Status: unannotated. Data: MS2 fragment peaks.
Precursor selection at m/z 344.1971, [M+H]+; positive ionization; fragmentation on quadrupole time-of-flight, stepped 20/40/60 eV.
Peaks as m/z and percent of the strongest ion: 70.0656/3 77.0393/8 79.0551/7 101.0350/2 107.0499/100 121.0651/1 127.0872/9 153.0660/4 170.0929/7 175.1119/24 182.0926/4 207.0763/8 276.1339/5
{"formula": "C19H25N3O3", "groups": "lactam; urea; benzene ring", "smiles": "c1cccc(OC2CCCC2)c1CNC(=O)N1CC(=O)N(C2CC2)C1"}
